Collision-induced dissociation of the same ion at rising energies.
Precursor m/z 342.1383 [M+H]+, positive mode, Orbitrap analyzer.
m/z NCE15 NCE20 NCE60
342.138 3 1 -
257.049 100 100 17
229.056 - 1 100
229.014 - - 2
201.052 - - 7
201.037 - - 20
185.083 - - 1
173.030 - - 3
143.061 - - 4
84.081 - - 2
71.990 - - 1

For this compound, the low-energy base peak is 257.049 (C12H9N4OS+) and the high-energy base peak is 229.056 (C11H9N4S+).
Q: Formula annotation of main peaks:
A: 257.049 C12H9N4OS+, 229.056 C11H9N4S+
Q: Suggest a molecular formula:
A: C17H19N5OS
Q: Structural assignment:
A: Cn1c2ccccc2c2nnc(SCC(=O)N3CCCCC3)nc21
